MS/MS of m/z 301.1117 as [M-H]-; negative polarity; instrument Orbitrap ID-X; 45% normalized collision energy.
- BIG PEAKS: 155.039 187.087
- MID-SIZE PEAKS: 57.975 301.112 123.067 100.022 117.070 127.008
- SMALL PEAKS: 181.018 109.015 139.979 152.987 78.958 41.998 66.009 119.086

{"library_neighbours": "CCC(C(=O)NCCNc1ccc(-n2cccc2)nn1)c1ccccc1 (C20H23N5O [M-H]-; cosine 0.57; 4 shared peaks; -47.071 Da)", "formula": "C15H18N4OS", "fragments": "155.039 C5H7N4S-; 123.067 C5H7N4-; 117.070 C9H9-", "smiles": "CCC(C(=O)Nc1nnc2n1CCCS2)c1ccccc1"}
